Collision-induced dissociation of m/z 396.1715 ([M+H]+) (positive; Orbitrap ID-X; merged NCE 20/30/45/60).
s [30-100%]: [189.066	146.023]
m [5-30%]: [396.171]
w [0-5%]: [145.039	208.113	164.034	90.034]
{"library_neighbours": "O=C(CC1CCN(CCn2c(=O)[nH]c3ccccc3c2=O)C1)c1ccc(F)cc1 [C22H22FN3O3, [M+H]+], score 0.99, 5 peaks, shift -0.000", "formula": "C22H22FN3O3", "precursor_ion": "C22H23FN3O3+", "fragments": "189.066 C10H9N2O2+, 146.023 C8H4NO2+", "class": "Carbonyl compounds", "smiles": "O=C(c1ccc(F)cc1)C1CCN(CCn2c(=O)[nH]c3ccccc3c2=O)CC1", "name": "Ketanserin"}
